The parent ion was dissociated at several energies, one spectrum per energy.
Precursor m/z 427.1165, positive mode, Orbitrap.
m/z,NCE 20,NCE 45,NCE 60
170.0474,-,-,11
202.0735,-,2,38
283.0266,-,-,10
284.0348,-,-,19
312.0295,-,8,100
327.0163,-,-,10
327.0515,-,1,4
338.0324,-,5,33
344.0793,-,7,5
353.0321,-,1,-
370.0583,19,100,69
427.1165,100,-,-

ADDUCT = [M+H]+
FRAGMENTS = 370.0583 C18H13ClN3O4+; 338.0324 C17H9ClN3O3+; 283.0266 C15H8ClN2O2+
FORMULA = C21H19ClN4O4
NAME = Lenvatinib
SMILES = COc1cc2nccc(Oc3ccc(NC(=O)NC4CC4)c(Cl)c3)c2cc1C(N)=O
